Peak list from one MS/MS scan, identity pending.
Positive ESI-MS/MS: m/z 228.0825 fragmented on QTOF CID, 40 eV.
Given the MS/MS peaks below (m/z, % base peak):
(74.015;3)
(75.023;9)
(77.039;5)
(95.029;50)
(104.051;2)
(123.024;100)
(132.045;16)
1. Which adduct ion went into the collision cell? [M+H-CH3OH]+
2. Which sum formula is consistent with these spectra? C15H14FNO2
3. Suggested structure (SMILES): c1cc(COC)ccc1NC(=O)c1ccccc1F
